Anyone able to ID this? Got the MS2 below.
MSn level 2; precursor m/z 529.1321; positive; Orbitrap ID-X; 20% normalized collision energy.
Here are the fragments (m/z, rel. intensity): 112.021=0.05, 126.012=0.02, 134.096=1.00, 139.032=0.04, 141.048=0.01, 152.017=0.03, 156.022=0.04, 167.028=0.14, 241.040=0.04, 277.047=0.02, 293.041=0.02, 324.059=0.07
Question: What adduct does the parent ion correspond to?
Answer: [M]+
Question: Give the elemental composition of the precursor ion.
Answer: C23H25N6O5S2+
Question: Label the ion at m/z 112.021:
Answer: C5H6NS+
Question: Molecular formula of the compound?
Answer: C23H25N6O5S2+
Question: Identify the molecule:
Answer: Cefquinome
Question: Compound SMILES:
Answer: C12SCC(C[n+]3cccc4c3CCCC4)=C(C(=O)O)N1C(=O)C2NC(=O)C(=NOC)c1csc(N)n1
